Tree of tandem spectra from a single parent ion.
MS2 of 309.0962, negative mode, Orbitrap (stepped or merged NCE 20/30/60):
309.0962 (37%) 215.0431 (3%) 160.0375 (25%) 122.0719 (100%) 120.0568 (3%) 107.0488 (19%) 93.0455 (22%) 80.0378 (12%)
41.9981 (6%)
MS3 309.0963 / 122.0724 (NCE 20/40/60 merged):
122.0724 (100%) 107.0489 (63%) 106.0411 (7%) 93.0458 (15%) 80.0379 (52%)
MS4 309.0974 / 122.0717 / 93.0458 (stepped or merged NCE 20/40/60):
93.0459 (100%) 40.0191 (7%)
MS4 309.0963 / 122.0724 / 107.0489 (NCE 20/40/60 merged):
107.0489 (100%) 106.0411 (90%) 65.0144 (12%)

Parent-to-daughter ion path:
C14H12F3N4O-, minus C8H4F3NO gives C6H8N3-, minus CH3N gives C5H5N2-
C14H12F3N4O-, minus C8H4F3NO gives C6H8N3-, minus CH3 gives C5H5N3-
Adduct	[M-H]-
Formula	C14H13F3N4O
Smiles	O=C(Nc1ccccc1C(F)(F)F)N1CCc2nc[nH]c2C1
Name	N-[2-(TRIFLUOROMETHYL)PHENYL]-1H,4H,5H,6H,7H-IMIDAZO[4,5-C]PYRIDINE-5-CARBOXAMIDE
